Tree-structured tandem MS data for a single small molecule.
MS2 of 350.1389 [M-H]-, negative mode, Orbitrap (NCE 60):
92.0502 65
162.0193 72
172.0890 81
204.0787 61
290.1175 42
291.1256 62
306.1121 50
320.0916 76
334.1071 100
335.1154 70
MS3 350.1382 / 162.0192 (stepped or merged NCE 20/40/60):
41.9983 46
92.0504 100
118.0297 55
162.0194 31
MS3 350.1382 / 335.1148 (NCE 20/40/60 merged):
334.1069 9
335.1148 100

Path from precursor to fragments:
C21H20NO4-, minus C13H16O gives C8H4NO3-
C21H20NO4-, minus CH3 gives C20H17NO4-
Top-ranked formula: C21H21NO4. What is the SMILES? CC1(C)C(=O)C(C)(C)c2cc(C(=O)Nc3ccc(C(=O)O)cc3)ccc21.
